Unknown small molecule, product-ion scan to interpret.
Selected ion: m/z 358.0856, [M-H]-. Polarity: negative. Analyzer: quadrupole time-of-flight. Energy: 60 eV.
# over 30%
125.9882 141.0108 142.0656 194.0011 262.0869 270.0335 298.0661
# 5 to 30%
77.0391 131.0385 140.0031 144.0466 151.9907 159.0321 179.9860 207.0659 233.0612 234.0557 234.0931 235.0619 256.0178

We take [M-H]-, so the intact neutral weighs 358.0856 + 1.0073 = 359.0929 Da.
formula_candidates=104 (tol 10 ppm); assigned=C19H18ClNO4; error=+1.2 ppm; rdbe=11
My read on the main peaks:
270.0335 C15H9ClNO2-, loss of C4H8O2
262.0869 C17H12NO2-, loss of C2H5ClO2
194.0011 C9H5ClNO2-, loss of C10H12O2
141.0108 C7H6ClO-, loss of C12H11NO3
125.9882 C6H3ClO-, loss of C13H14NO3
Structure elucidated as COc1cc(C(=O)N2C(C(=O)O)CCC2c2ccccc2)ccc1Cl; its formula is C19H18ClNO4.
